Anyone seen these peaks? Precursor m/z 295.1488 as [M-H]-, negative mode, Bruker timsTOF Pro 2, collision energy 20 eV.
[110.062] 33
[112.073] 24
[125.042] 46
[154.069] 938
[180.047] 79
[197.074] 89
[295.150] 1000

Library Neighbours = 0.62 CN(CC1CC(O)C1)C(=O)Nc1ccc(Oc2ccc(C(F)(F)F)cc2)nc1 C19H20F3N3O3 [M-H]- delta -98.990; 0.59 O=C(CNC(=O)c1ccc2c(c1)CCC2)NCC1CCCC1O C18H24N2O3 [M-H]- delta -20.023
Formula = C15H24N2O2S
Precursor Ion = C15H23N2O2S-
Fragments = 197.074 C9H13N2OS-; 180.047 C9H10NOS-; 154.069 C8H12NS-
Groups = alcohol; urea; thiophene
Smiles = CC(CNC(=O)NC1CCC(O)CC1)Cc1cccs1
